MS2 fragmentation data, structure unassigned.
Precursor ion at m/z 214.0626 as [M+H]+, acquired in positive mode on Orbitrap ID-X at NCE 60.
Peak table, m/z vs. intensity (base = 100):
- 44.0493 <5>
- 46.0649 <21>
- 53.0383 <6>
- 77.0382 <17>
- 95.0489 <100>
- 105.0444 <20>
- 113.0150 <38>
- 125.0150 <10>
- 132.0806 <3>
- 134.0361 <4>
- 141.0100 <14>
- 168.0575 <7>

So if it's [M+H]+, the molecule itself is 214.0626 - 1.0073 = 213.0553 Da.
Of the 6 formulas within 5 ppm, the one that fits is C10H12ClNO2 (-1.6 ppm, RDBE 5).
MS2 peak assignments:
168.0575 C9H11ClN+, loss of formic acid (or H2O + CO) (CH2O2)
141.0100 C7H6ClO+, loss of C3H7NO
125.0150 C7H6Cl+, loss of C3H7NO2; chlorobenzyl
113.0150 C6H6Cl+, loss of C4H7NO2
77.0382 C6H5+, loss of C4H8ClNO2; phenyl
46.0649 C2H8N+, loss of C8H5ClO2
44.0493 C2H6N+, loss of C8H7ClO2
Annotated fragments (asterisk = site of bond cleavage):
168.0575 *C(c1ccccc1Cl)N(C)C
125.0150 *C(*)c1ccccc1Cl
113.0150 *c1ccccc1Cl
77.0382 *c1ccccc1*
The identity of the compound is CN(C)C(C(=O)O)c1ccccc1Cl, formula C10H12ClNO2.
